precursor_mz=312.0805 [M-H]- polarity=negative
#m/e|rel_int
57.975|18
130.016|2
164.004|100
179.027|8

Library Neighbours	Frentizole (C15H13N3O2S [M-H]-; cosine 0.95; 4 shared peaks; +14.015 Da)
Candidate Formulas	C16H15N3O2S (-2.3 ppm), C10H14F3N3O5 (-2.5 ppm), C8H17ClFN7OS (-3.2 ppm), C11H18F2NO5P (-4.1 ppm); 27 CHNOPSFCl formulas within 5 ppm
Formula	C16H15N3O2S
Fragments	179.027 C8H7N2OS-, 164.004 C7H4N2OS-
Smiles	C(=O)(Nc1cccc(C)c1)Nc1nc2ccc(OC)cc2s1
Instrument	Orbitrap ID-X
Collision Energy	NCE 60
